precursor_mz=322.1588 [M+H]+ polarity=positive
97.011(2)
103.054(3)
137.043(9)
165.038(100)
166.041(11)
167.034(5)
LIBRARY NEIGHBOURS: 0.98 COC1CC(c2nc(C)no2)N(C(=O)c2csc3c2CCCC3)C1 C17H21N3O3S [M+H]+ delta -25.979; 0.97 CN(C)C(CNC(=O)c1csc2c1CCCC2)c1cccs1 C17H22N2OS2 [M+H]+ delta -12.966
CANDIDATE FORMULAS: C24H19N (-0.7 ppm), C16H23N3O2S (+1.3 ppm), C15H25ClFNO3 (+2.6 ppm), C11H21F2N7S (-10.0 ppm); 33 CHNOPSFCl formulas within 10 ppm
FORMULA: C16H23N3O2S
NAME: 2-[4-(4,5,6,7-tetrahydro-1-benzothiophene-3-carbonyl)-1,4-diazepan-1-yl]acetamide
SMILES: c12c(C(=O)N3CCCN(CC(N)=O)CC3)csc1CCCC2
INSTRUMENT: Bruker timsTOF Pro 2
COLLISION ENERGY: 40 eV
CCS: 177.5
